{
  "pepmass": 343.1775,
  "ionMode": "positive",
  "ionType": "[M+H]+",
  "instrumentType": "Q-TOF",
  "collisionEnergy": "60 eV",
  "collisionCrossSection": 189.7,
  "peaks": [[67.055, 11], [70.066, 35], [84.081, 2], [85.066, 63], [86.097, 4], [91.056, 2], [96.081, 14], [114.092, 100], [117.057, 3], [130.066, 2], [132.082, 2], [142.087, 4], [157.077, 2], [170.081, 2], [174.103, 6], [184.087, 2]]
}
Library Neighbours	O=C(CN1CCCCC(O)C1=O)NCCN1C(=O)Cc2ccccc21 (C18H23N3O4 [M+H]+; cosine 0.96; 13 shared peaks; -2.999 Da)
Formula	C18H22N4O3
Precursor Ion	C18H23N4O3+
Name	2-(3-hydroxy-2-oxoazepan-1-yl)-N-[3-(2-methylphenyl)-1H-pyrazol-5-yl]acetamide
Smiles	c1(-c2ccccc2C)cc(NC(=O)CN2CCCCC(O)C2=O)[nH]n1
